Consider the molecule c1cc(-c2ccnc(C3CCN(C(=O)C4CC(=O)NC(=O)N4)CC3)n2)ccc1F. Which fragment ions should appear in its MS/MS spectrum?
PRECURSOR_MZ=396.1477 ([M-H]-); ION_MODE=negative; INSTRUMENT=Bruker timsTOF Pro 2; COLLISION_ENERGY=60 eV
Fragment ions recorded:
257.166 = 0.06
256.125 = 0.21
254.118 = 0.05
254.109 = 0.08
238.084 = 0.09
187.067 = 0.05
181.061 = 0.05
174.058 = 0.06
139.014 = 1.00
111.021 = 0.12
98.012 = 0.20
96.010 = 0.94
CCS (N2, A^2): 191.8
